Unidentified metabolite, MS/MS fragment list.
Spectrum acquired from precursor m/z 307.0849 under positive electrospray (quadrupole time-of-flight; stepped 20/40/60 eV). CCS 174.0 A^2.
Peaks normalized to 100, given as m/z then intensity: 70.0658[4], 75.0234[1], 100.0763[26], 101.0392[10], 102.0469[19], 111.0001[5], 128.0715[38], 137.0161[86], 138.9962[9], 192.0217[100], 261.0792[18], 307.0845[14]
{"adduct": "[M+H]+", "formula": "C15H15ClN2O3", "smiles": "c1nc(CN2CCCC2C(=O)O)oc1-c1cccc(Cl)c1", "name": "(2R)-1-{[5-(3-chlorophenyl)-1,3-oxazol-2-yl]methyl}pyrrolidine-2-carboxylic acid"}
